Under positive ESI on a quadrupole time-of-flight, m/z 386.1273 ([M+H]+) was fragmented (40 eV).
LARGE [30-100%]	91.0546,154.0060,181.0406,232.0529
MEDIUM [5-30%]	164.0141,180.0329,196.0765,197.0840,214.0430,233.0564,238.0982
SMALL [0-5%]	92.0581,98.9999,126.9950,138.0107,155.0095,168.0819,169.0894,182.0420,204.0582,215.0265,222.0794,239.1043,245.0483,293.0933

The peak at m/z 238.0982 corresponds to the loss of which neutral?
C6H9ClO2
Which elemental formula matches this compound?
C20H20ClN3O3
Number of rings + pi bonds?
12
What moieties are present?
aniline nitrogen; benzene ring; aryl chloride
Give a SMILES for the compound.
Clc1ccc(Oc2ccccc2)c(NCc2noc(C3CCOCC3)n2)c1
